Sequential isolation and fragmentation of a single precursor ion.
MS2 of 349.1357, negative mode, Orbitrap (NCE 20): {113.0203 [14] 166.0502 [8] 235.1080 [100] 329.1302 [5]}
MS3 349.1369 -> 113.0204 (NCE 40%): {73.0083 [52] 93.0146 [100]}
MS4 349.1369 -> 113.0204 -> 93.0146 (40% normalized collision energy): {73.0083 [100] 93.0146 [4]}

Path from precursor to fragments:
C18H19F2N2O3- -(C12H16N2O3)-> C6H3F2- -(FH)-> C6H2F-
Ion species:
[M-H]-
Top-ranked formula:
C18H20F2N2O3
Give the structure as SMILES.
CCc1cc(C(=O)NC(CC)C(O)c2c(F)cccc2F)cc(=O)[nH]1
